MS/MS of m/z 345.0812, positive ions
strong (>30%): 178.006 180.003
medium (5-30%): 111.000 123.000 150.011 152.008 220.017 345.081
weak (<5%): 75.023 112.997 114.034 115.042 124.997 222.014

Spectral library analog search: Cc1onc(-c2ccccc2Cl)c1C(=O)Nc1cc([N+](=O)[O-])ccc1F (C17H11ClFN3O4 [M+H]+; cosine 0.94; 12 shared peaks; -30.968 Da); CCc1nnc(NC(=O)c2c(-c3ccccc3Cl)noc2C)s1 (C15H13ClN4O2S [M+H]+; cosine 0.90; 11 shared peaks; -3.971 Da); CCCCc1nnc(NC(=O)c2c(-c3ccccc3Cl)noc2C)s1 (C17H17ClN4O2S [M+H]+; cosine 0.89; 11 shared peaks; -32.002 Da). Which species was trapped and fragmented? [M+H]+. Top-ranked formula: C18H14ClFN2O2. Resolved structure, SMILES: Cc1ccc(F)c(NC(=O)c2c(-c3ccccc3Cl)noc2C)c1. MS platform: Bruker timsTOF Pro 2. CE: stepped 20/40/60 eV. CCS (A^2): 174.1.
